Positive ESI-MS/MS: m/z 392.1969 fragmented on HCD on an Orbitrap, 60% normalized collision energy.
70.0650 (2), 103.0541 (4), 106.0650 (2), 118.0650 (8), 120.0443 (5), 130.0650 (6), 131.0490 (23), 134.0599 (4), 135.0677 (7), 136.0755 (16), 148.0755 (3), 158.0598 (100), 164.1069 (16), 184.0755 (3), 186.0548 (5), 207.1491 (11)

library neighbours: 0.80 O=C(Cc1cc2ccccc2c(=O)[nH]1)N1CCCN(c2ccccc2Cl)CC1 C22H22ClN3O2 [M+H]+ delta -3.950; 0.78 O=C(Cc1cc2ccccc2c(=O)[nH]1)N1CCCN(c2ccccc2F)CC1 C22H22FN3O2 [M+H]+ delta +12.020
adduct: [M+H]+
formula: C23H25N3O3
fragments: 158.0598 C10H8NO+; 136.0755 C8H10NO+; 131.0490 C9H7O+
groups: amide, aniline nitrogen, benzene ring, pyridine, piperazine
smiles: C1CN(c2ccccc2OCC)CCN1C(=O)Cc1cc2ccccc2c(=O)[nH]1
